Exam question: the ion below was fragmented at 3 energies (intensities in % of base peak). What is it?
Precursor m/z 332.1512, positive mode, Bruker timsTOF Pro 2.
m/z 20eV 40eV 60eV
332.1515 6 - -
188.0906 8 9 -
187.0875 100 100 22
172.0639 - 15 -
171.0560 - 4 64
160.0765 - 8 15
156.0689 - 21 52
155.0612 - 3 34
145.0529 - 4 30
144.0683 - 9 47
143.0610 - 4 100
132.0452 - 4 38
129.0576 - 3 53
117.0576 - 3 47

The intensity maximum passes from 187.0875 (C11H11N2O+) at low energy to 143.0610 (C9H7N2+) at high energy.
Q: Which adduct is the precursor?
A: [M+H]+
Q: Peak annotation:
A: 187.0875 C11H11N2O+, 171.0560 C10H7N2O+, 156.0689 C10H8N2+, 155.0612 C10H7N2+, 144.0683 C9H8N2+, 143.0610 C9H7N2+
Q: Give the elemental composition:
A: C19H17N5O
Q: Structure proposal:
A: COc1ccc(-n2ccc(CNc3cnc4ccccc4n3)n2)cc1
Q: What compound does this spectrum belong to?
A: N-{[1-(4-methoxyphenyl)-1H-pyrazol-3-yl]methyl}quinoxalin-2-amine
